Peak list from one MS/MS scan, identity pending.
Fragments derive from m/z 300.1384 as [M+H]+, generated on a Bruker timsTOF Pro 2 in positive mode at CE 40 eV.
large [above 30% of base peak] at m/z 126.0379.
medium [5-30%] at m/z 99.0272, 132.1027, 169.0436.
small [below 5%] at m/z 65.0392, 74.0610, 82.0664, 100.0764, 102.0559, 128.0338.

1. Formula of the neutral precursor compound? C13H21N3O3S
2. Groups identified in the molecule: methoxy, urea, morpholine, thiazole
3. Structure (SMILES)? CCc1cnc(CNC(=O)N2CCOC(COC)C2)s1
